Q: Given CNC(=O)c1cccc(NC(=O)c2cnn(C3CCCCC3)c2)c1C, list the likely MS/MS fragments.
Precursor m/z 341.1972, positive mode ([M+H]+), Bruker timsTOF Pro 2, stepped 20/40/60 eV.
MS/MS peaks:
| m/z | rel. int. |
|---|---|
| 91.056 | 2 |
| 93.058 | 4 |
| 95.025 | 57 |
| 104.050 | 3 |
| 106.066 | 4 |
| 108.082 | 13 |
| 134.061 | 10 |
| 160.040 | 17 |
| 177.103 | 8 |
| 200.083 | 8 |
| 202.098 | 8 |
| 210.067 | 5 |
| 228.078 | 100 |
| 259.120 | 41 |
| 310.156 | 86 |
| 341.198 | 38 |
CCS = 183.9
